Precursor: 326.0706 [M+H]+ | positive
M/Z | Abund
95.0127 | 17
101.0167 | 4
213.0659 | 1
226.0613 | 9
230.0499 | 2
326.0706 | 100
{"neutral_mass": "325.0633", "formula": "C15H11N5O2S", "fragments": "95.0127 C5H3O2+", "smiles": "Cc1nnc2sc(-c3ccc(NC(=O)c4ccco4)cc3)nn12", "instrument": "Orbitrap ID-X", "collision_energy": "NCE 20%"}
